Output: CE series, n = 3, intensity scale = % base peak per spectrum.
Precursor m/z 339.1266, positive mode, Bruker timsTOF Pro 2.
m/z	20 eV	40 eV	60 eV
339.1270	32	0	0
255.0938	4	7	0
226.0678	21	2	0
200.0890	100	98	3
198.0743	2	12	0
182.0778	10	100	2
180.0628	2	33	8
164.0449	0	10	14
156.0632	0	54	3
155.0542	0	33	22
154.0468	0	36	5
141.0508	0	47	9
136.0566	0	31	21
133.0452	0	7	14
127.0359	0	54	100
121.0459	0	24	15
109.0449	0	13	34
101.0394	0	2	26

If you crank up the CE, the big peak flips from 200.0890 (C10H12F2NO+) to 127.0359 (C7H5F2+).
Give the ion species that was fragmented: [M+H]+
Interpreted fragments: 226.0678 C11H10F2NO2+, 200.0890 C10H12F2NO+, 198.0743 C10H10F2NO+, 182.0778 C10H10F2N+, 180.0628 C10H8F2N+, 164.0449 C7H6N3O2+, 156.0632 C8H8F2N+, 155.0542 C8H7F2N+
From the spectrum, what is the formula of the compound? C15H16F2N4O3
Tentative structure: o1nc(C)c(CNC(=O)N2CCOC(c3ccc(F)cc3F)C2)n1
